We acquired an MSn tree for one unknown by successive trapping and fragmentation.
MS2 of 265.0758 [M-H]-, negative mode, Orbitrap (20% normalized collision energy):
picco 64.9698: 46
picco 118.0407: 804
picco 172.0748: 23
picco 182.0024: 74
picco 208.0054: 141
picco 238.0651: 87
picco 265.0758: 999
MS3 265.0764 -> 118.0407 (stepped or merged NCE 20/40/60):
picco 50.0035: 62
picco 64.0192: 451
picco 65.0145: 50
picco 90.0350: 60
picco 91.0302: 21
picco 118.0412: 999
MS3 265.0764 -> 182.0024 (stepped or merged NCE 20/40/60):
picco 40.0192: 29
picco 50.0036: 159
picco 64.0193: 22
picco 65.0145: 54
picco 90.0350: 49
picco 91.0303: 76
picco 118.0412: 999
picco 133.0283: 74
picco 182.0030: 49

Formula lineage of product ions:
C11H13N4O2S- -(C5H9NO2S)-> C6H4N3-
C11H13N4O2S- -(C5H9N)-> C6H4N3O2S-
{"formula": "C11H14N4O2S", "smiles": "c12cccnn1ncc2S(=O)(=O)NC1CC1CC"}
